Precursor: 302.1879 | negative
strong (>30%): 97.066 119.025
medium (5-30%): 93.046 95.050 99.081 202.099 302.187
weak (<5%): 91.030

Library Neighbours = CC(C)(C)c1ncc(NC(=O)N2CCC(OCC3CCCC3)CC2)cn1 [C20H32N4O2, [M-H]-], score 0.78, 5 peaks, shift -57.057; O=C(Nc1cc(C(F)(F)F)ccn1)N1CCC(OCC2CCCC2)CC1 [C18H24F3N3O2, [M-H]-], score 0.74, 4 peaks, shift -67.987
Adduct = [M-H]-
Formula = C17H25N3O2
Smiles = O=C(Nc1cccnc1)N1CCC(OC2CCCCC2)CC1
Instrument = Bruker timsTOF Pro 2
Collision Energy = 40 eV
Ccs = 186.1
